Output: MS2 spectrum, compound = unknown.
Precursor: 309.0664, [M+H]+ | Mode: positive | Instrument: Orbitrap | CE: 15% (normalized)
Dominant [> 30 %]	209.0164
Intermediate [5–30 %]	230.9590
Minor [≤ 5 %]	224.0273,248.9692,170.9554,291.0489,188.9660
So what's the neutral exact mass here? 308.0589
Looking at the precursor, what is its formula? C12H11ClFN6O+
Annotated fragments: 224.0273 C11H8ClFNO+, 209.0164 C11H7ClFO+
Label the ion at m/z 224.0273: C11H8ClFNO+
For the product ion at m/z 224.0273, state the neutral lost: CH3N5
Deduce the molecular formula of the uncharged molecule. C12H10ClFN6O
Calc. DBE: 10
Can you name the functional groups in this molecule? benzene ring; furan; aryl fluoride; aryl chloride
Give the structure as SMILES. Nc1nnnn1NCc1ccc(-c2ccc(F)c(Cl)c2)o1
